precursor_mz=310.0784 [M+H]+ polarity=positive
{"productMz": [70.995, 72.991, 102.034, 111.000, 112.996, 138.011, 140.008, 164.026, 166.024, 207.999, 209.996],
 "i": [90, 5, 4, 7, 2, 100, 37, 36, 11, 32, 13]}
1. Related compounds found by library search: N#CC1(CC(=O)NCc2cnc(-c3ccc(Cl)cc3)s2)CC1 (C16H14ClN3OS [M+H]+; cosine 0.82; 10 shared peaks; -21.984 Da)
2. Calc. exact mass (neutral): 309.0703
3. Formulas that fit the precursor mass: C14H16ClN3OS (+2.8 ppm), C19H13ClFN (-3.0 ppm), C12H12FN5O2S (+5.0 ppm), C11H12ClN7O2 (-9.6 ppm); 61 CHNOPSFCl formulas within 10 ppm
4. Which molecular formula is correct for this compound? C14H16ClN3OS
5. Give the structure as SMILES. CN(C)CC(=O)NCc1cnc(-c2ccc(Cl)cc2)s1
6. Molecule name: N-{[2-(4-chlorophenyl)-1,3-thiazol-5-yl]methyl}-2-(dimethylamino)acetamide
7. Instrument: Bruker timsTOF Pro 2
8. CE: 60 eV
9. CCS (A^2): 183.2
